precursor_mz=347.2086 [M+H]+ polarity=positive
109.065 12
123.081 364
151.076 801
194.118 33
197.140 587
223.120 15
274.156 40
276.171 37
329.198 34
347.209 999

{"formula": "C18H26N4O3", "smiles": "Cc1cc(C(C)C(=O)N2CCOC(c3nc(C(C)C)n[nH]3)C2)c(C)o1", "instrument": "Bruker timsTOF Pro 2", "collision_energy": "20 eV", "ccs": "182.0"}
